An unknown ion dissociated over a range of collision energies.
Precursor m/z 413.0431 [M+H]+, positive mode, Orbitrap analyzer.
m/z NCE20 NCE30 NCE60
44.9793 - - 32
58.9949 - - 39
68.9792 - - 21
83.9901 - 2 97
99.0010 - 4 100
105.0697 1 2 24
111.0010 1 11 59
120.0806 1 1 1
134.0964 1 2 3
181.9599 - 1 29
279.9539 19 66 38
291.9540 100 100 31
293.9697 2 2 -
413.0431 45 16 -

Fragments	291.9540 C11H7BrN3S+; 279.9539 C10H7BrN3S+; 105.0697 C8H9+
Formula	C19H17BrN4S
Smiles	Brc1ccc(-c2nnc3sc(CNCCc4ccccc4)cn23)cc1
